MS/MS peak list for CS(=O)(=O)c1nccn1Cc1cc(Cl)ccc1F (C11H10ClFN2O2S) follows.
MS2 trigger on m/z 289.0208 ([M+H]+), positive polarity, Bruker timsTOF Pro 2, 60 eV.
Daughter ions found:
81.014 2
83.030 11
107.030 51
108.037 31
116.991 17
123.000 4
143.006 100
Ion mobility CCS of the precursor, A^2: 157.8
